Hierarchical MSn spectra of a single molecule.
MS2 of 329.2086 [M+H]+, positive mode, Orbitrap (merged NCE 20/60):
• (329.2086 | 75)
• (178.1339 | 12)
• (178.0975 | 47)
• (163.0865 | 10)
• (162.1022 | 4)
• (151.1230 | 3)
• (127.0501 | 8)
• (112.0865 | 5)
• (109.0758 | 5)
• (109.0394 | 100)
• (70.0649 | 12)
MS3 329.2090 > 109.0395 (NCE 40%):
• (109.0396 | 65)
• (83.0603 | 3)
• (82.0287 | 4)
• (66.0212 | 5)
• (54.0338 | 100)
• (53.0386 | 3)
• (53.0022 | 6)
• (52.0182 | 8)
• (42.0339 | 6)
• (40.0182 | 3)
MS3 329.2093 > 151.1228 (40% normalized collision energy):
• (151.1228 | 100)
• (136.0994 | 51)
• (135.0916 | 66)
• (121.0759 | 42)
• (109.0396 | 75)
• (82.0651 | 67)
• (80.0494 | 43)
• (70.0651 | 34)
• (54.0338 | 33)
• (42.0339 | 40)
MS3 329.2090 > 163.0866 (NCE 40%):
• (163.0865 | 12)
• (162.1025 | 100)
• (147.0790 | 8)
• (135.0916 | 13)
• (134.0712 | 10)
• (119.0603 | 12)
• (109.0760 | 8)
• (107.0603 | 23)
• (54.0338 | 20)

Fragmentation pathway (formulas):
C17H25N6O+ -(C12H20N4)-> C5H5N2O+
C17H25N6O+ -(C8H14N4)-> C9H11N2O+
Question: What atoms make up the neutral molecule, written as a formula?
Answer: C17H24N6O
Question: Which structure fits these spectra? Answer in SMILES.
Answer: Cc1cc(N2CCN(C(=O)c3ccnn3C)CC2)nc(C(C)C)n1
